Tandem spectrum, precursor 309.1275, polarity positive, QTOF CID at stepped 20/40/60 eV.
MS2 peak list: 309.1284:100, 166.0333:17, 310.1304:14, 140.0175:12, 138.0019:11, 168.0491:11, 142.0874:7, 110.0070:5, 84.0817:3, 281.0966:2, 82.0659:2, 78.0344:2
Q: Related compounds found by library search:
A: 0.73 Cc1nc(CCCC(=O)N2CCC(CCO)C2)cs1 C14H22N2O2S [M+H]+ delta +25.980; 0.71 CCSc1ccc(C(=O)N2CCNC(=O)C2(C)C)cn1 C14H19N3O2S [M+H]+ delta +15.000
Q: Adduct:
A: [M+H]+
Q: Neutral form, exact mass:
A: 308.1195
Q: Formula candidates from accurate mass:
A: C15H20N2O3S (+2.5 ppm), C10H21ClN6OS (+5.2 ppm), C9H20ClF3N4O2 (-8.0 ppm); 41 CHNOPSFCl formulas within 10 ppm
Q: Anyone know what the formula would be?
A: C15H20N2O3S
Q: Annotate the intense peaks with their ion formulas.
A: 168.0491 C8H10NOS+; 166.0333 C8H8NOS+; 142.0874 C7H12NO2+; 140.0175 C6H6NOS+; 138.0019 C6H4NOS+
Q: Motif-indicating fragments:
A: 84.0817 = tetrahydropyridinium (piperidine type)
Q: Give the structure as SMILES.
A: C1CCC(C(=O)OC)N(C(=O)c2ccc(SCC)nc2)C1
